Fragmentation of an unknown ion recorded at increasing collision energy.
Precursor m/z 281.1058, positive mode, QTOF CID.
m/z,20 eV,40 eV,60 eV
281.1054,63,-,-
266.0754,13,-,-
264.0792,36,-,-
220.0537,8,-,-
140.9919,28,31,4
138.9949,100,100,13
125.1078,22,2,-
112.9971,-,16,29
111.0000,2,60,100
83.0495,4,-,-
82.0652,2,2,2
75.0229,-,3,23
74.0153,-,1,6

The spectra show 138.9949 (C7H4ClO+) as the strongest signal at low energy, with 111.0000 (C6H4Cl+) taking its place at high energy.
- Precursor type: [M+H]+
- Top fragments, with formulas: 264.0792 C14H15ClNO2+, 138.9949 C7H4ClO+, 125.1078 C7H13N2+, 111.0000 C6H4Cl+, 75.0229 C6H3+
- Formula: C14H17ClN2O2
- Tentative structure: c1cc(Cl)cc(C(=O)N2CCC(CC(N)=O)CC2)c1
